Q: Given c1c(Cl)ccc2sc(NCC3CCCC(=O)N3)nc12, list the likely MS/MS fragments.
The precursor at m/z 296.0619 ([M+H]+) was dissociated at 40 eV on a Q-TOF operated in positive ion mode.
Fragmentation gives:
- dominant: 95.0495 / 184.9944 / 210.9736
- intermediate: 67.0544 / 69.0702 / 70.0654 / 84.0810 / 94.0655 / 112.0764 / 150.0259 / 157.9834 / 169.9838 / 183.9629 / 196.9944
Ion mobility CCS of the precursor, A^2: 165.3
